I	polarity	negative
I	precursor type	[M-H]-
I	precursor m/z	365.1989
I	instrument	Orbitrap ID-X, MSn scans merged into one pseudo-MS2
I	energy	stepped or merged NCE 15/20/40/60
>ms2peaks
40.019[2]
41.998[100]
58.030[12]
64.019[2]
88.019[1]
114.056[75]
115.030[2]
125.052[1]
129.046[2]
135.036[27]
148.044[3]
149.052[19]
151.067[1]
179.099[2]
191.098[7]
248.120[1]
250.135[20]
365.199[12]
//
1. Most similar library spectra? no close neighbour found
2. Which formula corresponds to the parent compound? C18H27FN4O3
3. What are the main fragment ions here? 149.052 C8H6FN2-; 135.036 C7H4FN2-; 114.056 C5H8NO2-; 58.030 C2H4NO-; 41.998 CNO-
4. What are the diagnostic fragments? 41.998 = cyanate
5. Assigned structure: CC(=O)N1CCCN(c2ccc(F)cc2NC(=O)NC(C)(C)CO)CC1
